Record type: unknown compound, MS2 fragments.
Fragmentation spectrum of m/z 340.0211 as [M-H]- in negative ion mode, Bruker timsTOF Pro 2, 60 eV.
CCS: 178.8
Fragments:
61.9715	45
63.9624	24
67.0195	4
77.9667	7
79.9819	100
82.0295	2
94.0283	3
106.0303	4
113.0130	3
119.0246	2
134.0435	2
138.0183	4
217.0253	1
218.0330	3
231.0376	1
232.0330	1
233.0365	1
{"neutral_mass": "341.0282", "precursor_ion": "C13H8F2N3O4S-", "fragments": "79.9819 H2NO2S-, 77.9667 NO2S-, 63.9624 O2S-, 61.9715 NOS-", "formula": "C13H9F2N3O4S", "rdbe": "10", "groups": "sulfonamide, benzene ring, furan, aryl fluoride", "smiles": "Cc1oc(-c2nc(-c3ccc(F)c(F)c3)no2)cc1S(N)(=O)=O"}
